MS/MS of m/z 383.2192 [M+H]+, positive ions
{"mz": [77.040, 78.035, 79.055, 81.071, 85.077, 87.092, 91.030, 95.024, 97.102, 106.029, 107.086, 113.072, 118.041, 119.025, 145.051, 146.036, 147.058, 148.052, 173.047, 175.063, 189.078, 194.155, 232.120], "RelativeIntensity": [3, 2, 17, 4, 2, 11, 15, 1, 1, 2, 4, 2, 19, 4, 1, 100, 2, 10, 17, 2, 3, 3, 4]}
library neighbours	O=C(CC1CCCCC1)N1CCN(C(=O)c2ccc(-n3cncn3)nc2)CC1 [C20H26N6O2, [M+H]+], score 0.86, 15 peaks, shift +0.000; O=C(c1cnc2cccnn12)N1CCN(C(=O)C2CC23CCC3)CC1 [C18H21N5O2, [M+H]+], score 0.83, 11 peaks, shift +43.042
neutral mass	382.2117
formula	C20H26N6O2
smiles	O=C(CCC1CCCC1)N1CCN(C(=O)c2ccc(-n3cncn3)nc2)CC1
instrument	Bruker timsTOF Pro 2
collision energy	60 eV
ccs	212.5
